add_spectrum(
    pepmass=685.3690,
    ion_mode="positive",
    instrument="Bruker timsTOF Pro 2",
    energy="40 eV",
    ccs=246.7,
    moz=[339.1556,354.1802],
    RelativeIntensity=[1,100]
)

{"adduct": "[2M+Na]+", "formula": "C18H25N3O3", "precursor_ion": "C36H50N6NaO6+"}
